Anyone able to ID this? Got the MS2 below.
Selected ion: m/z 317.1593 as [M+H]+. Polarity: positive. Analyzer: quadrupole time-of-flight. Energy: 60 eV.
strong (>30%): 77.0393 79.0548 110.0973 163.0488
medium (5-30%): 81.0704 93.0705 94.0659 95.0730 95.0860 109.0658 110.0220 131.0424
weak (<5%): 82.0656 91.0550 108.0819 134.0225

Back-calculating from [M+H]+, 317.1593 - 1.0073 yields a neutral mass of 316.1520 Da.
Of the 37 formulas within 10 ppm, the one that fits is C14H19F3N4O (+2.9 ppm, RDBE 6).
Identify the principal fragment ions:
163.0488 C6H6F3N2+, loss of C8H14N2O
110.0973 C7H12N+, loss of C7H8F3N3O
109.0658 C7H9O+, loss of C7H11F3N4
95.0860 C7H11+, loss of C7H9F3N4O
81.0704 C6H9+, loss of C8H11F3N4O
Taken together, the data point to Cn1nc(C(F)(F)F)cc1CNC(=O)C1NCC12CCCC2 (C14H19F3N4O).
